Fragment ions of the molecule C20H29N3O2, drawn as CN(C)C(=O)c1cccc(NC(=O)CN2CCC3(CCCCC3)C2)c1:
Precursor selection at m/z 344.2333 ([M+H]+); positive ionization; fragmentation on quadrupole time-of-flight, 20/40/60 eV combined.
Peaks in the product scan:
+++ (>30%) | 152.144 [C10H18N+], 344.234 [C20H30N3O2+]
++ (5-30%) | 67.055 [C5H7+], 81.070 [C6H9+], 109.102 [C8H13+]
+ (<5%) | 299.175 [C18H23N2O2+]
